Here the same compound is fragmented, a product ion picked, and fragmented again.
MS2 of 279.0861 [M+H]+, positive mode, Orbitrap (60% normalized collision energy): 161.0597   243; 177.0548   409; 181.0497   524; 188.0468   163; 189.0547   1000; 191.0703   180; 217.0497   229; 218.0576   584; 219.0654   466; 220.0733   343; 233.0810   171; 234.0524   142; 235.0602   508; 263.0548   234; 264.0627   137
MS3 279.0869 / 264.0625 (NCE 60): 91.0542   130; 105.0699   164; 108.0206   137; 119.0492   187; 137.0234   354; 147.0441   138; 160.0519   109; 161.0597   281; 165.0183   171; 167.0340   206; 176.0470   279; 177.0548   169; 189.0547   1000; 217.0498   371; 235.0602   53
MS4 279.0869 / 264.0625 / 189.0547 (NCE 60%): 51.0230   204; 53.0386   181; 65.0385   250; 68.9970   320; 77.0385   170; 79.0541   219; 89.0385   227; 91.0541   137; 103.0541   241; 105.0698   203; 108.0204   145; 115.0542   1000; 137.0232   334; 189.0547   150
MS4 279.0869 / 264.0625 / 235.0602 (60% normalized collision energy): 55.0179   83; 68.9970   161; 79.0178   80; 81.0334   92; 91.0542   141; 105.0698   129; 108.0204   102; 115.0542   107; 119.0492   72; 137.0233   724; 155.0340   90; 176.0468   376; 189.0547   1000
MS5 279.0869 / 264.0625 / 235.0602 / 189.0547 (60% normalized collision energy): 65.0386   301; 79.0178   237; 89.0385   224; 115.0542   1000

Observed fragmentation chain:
C14H15O6+, minus CH3 gives C13H12O6+, minus C2H3O3 gives C11H9O3+
C14H15O6+, minus CH3 gives C13H12O6+, minus CHO gives C12H11O5+, minus CH2O2 gives C11H9O3+
Question: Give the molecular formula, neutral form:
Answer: C14H14O6
Question: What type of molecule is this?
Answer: Benzopyrans / 1-benzopyrans
Question: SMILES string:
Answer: COc1cc(OC)c2c(=O)cc(CCC(=O)O)oc2c1
